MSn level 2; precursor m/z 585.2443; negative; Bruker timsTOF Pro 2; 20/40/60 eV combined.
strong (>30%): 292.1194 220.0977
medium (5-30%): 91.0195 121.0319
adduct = [2M-H]-
formula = C15H19NO5
smiles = CC(C)CN(CCC(=O)O)C(=O)c1cccc2c1OCO2
